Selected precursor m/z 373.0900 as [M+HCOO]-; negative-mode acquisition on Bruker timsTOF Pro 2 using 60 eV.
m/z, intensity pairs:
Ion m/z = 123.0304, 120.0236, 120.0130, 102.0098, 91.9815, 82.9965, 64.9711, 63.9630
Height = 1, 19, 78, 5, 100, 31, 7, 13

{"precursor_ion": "C15H21N2O5S2-", "formula": "C14H20N2O3S2", "smiles": "S1(=O)(=O)CCCN1CCC(=O)NC(c1cccs1)C1CC1"}
